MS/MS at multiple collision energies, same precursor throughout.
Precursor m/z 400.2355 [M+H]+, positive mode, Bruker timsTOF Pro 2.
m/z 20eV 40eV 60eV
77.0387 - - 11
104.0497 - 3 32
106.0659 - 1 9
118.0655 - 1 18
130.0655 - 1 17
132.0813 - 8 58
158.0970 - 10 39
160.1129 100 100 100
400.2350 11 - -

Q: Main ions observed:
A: 160.1129 C11H14N+, 158.0970 C11H12N+, 132.0813 C9H10N+, 130.0655 C9H8N+, 118.0655 C8H8N+, 104.0497 C7H6N+, 77.0387 C6H5+
Q: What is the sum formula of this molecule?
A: C21H29N5O3
Q: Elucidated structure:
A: CCOC(=O)c1cnn(C)c1NC(=O)CN(C)C1CCCN(c2ccccc2)C1
